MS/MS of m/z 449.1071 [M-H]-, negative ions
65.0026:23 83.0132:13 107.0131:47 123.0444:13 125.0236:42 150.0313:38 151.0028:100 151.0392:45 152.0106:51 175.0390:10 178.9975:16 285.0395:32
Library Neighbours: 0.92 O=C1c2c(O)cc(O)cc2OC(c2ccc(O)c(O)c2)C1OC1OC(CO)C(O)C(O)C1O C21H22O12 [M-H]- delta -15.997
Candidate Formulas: C18H26Cl2FN4O2P (-2.4 ppm), C21H21F3N4S2 (-3.5 ppm), C13H22F3N4O8P (+3.6 ppm), C21H22O11 (-4.1 ppm), C17H27ClN4O4S2 (-4.1 ppm); 168 CHNOPSFCl formulas within 5 ppm
Formula: C21H22O11
Fragments: 152.0106 C7H4O4-; 151.0392 C8H7O3-; 151.0028 C7H3O4-; 125.0236 C6H5O3-; 107.0131 C6H3O2-
Np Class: Shikimates and Phenylpropanoids; Flavonoids; Dihydroflavonols
Smiles: CC1OC(OC2C(=O)c3c(O)cc(O)cc3OC2c2ccc(O)c(O)c2)C(O)C(O)C1O
Instrument: Orbitrap ID-X
Collision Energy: 60% (normalized)
